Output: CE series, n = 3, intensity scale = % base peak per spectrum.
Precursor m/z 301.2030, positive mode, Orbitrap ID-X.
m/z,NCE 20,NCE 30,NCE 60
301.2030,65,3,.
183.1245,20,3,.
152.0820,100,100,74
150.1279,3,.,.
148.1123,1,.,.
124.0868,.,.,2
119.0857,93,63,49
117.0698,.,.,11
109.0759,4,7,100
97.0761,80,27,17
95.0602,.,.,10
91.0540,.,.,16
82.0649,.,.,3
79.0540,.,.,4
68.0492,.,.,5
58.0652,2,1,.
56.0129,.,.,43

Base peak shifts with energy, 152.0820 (C7H10N3O+) first, then 109.0759 (C6H9N2+) at the top of the ramp.
Q: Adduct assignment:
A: [M+H]+
Q: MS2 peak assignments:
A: 183.1245 C8H15N4O+, 152.0820 C7H10N3O+, 119.0857 C9H11+, 117.0698 C9H9+, 109.0759 C6H9N2+, 97.0761 C5H9N2+, 95.0602 C5H7N2+, 91.0540 C7H7+
Q: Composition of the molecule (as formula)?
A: C17H24N4O
Q: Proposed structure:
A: Cc1ccc(C(C)N(C)C(=O)NCc2cc(C)nn2C)cc1
